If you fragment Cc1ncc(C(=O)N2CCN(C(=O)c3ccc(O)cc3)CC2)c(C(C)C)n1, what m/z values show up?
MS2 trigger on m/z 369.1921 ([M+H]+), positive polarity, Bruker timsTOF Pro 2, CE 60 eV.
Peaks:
Major [> 30 %]	93.0357 [C6H5O+], 121.0298 [C7H5O2+], 135.0924 [C8H11N2+], 145.0769 [C9H9N2+], 163.0873 [C9H11N2O+]
Moderate [5–30 %]	77.0397 [C6H5+], 94.0660 [C6H8N+], 118.0658 [C8H8N+], 133.0767 [C8H9N2+]
Minor [≤ 5 %]	80.0504 [C5H6N+], 95.0502 [C6H7O+], 104.0503 [C7H6N+], 108.0812 [C7H10N+], 121.0767 [C7H9N2+], 122.0609 [C7H8NO+], 136.0768 [C8H10NO+]
CCS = 194.0
